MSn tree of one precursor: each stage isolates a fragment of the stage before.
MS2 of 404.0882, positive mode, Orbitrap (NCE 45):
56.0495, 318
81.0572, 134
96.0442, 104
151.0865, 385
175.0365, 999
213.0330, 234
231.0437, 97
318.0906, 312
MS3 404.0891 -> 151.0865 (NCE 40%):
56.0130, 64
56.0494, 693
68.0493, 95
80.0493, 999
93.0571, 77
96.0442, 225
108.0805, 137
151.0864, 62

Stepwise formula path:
C16H17F3N3O4S+ -(C8H6F3NO3S)-> C8H11N2O+
Adduct	[M+H]+
Formula	C16H16F3N3O4S
Name	1-OXO-N-{[4-(TRIFLUOROMETHOXY)PHENYL]METHYL}-1H,2H,3H,4H,5H-PYRROLO[1,2-A][1,4]DIAZEPINE-8-SULFONAMIDE
Smiles	O=C1NCCCn2cc(S(=O)(=O)NCc3ccc(OC(F)(F)F)cc3)cc21
